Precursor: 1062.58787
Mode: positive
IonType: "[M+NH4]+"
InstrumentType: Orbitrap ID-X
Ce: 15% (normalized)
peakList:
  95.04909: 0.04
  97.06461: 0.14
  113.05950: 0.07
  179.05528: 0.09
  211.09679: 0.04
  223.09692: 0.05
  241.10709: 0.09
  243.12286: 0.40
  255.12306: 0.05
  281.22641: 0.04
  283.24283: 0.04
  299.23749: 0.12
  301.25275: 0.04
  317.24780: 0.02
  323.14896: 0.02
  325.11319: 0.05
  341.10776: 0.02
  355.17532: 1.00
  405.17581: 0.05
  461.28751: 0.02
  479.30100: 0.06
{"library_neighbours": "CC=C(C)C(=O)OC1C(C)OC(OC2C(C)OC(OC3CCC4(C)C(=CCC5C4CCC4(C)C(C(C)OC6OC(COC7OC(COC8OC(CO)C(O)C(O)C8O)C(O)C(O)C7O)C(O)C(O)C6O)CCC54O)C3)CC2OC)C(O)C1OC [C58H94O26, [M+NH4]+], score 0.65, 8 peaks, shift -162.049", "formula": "C52H84O21", "fragments": "355.17532 C18H27O7+; 243.12286 C12H19O5+; 97.06461 C6H9O+", "np_class": "Terpenoids > Steroids", "name": "Hoodigoside O", "smiles": "CC=C(C)C(=O)OC1C(C)OC(OC2C(C)OC(OC3CCC4(C)C(=CCC5C4CCC4(C)C(C(C)OC6OC(COC7OC(CO)C(O)C(O)C7O)C(O)C(O)C6O)CCC54O)C3)CC2OC)C(O)C1OC"}
